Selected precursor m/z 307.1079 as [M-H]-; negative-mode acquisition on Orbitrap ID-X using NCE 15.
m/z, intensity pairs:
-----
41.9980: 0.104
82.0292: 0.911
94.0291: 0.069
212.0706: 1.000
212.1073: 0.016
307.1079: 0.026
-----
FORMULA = C18H16N2O3
FRAGMENTS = 212.0706 C13H10NO2-; 94.0291 C5H4NO-; 82.0292 C4H4NO-; 41.9980 CNO-
DIAGNOSTIC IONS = 41.9980 = cyanate
SMILES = c1cccc(Oc2ccc(C(=O)NCc3cnoc3C)cc2)c1
